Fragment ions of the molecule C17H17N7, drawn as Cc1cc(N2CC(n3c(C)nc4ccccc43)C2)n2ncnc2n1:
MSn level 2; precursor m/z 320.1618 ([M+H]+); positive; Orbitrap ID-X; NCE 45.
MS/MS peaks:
mz = { 119.0603, 134.0713, 145.0760, 159.0916, 160.0617, 161.0821, 162.0775, 188.0931 };
intensity = { 8, 8, 8, 100, 8, 9, 9, 53 };
label = ["C7H7N2+", "", "C9H9N2+", "C10H11N2+", "C7H6N5+", "C8H9N4+", "C7H8N5+", "C9H10N5+"]
